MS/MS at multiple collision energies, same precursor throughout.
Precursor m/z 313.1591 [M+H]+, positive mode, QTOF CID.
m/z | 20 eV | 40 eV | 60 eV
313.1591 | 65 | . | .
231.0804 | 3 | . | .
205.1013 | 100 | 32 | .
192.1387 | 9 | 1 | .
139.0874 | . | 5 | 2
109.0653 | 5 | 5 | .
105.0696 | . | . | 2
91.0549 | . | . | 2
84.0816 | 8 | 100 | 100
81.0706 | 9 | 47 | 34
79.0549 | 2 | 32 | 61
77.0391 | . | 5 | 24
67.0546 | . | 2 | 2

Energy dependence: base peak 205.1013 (C8H17N2O2S+) at low CE -> 84.0816 (C5H10N+) at high CE.
Formula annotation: C15H24N2O3S. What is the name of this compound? 2-(1-{[1,1'-bi(cyclopropane)]-2-carbonyl}piperidin-3-yl)-1lambda6,2-thiazolidine-1,1-dione. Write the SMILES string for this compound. O=C(C1CC1C1CC1)N1CCCC(N2CCCS2(=O)=O)C1.
